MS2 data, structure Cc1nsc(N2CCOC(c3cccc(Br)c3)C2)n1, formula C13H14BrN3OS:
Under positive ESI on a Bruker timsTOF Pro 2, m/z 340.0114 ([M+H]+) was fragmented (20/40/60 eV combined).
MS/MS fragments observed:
74.007,0.063 101.017,0.215[C3H5N2S+] 117.058,0.056 130.066,0.164[C9H8N+] 134.019,0.048 142.044,0.299[C5H8N3S+] 143.074,0.060[C10H9N+] 149.030,0.023 161.084,0.028[C10H11NO+] 168.966,0.033[C7H6Br+] 221.979,0.020 253.953,0.023 340.012,1.000[C13H15BrN3OS+]
